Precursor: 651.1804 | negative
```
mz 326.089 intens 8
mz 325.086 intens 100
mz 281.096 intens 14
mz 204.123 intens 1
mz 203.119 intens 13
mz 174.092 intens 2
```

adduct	[2M-H]-
formula	C14H18N2O5S
fragments	325.086 C14H17N2O5S-, 281.096 C13H17N2O3S-, 203.119 C12H15N2O-
smiles	S(C)(=O)(=O)N1CCC(NC(=O)c2ccc(C(=O)O)cc2)CC1
instrument	Bruker timsTOF Pro 2
collision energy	40 eV
ccs	253.2
